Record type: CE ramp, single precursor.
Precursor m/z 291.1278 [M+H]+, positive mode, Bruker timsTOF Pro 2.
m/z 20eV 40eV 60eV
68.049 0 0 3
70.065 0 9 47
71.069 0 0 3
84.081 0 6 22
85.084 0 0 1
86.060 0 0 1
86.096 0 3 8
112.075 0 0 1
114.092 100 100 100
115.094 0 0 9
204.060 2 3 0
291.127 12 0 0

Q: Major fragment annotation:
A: 114.092 C6H12NO+; 84.081 C5H10N+; 70.065 C4H8N+
Q: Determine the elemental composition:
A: C14H18N4OS
Q: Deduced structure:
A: c1ccc(-n2cnc(SCCN3CCOCC3)n2)cc1
